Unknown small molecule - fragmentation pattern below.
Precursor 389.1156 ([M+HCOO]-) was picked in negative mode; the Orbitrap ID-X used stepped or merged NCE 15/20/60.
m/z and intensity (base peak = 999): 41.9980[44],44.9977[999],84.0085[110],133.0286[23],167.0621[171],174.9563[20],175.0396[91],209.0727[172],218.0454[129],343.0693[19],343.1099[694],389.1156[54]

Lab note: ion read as [M+HCOO]-, so M = 389.1156 - 44.9982 = 344.1174 Da.
Considering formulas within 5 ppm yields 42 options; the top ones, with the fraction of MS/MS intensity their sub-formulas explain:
C18H17FN2O4 +0.5 ppm, 98%
C14H16N8OS +1.8 ppm, 98%
C21H16N2O3 +3.8 ppm, 98%
C18H17FN2O4 and C21H16N2O3 explain the fragments about equally well. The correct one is C18H17FN2O4 (+0.5 ppm, RDBE 11).
Fragment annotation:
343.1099 C18H16FN2O4-, loss of formic acid from the adduct (CH2O2)
218.0454 C11H8NO4-, loss of C8H10FNO2
209.0727 C10H10FN2O2-, loss of C9H8O4
167.0621 C8H8FN2O-, loss of C11H10O5
84.0085 C3H2NO2-, loss of C16H16FNO4
Conclusion: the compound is O=C(NCc1ccc(F)cc1)NCC(O)c1ccc(-c2ccco2)o1, formula C18H17FN2O4.
Mirror-image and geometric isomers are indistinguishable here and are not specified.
